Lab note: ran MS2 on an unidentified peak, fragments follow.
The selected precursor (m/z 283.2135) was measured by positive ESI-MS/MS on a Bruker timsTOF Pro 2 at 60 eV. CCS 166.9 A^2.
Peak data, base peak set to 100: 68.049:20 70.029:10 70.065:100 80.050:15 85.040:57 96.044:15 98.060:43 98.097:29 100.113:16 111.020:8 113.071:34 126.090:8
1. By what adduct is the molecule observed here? [M+H]+
2. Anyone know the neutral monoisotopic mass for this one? 282.2056
3. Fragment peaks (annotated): 113.071 C5H9N2O+; 100.113 C6H14N+; 98.097 C6H12N+; 98.060 C5H8NO+; 85.040 C3H5N2O+; 80.050 C5H6N+; 70.065 C4H8N+; 68.049 C4H6N+
4. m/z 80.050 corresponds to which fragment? C5H6N+
5. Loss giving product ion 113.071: C9H18N2O
6. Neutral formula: C14H26N4O2
7. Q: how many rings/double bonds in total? 4
8. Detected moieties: urea, pyrrolidine
9. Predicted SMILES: C=C(C)CN(CC)C(=O)NC1CCN(C(=O)NCC)C1
